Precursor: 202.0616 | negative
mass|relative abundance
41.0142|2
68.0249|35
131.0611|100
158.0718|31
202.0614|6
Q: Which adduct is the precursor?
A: [M-H]-
Q: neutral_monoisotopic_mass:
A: 203.0695
Q: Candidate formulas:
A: C7H13ClF3N (+0.1 ppm), C5H10ClN7 (+1.3 ppm), C10H9N3O2 (-3.0 ppm), C5H9F4N3O (+3.5 ppm)
Q: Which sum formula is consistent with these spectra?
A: C10H9N3O2
Q: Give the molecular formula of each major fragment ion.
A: 158.0718 C9H8N3-; 68.0249 C2H2N3-
Q: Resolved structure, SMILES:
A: Cc1cc(C(=O)O)ccc1-n1cncn1
Q: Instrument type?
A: Orbitrap ID-X, MSn scans merged into one pseudo-MS2
Q: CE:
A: NCE 20/30/40/60 merged
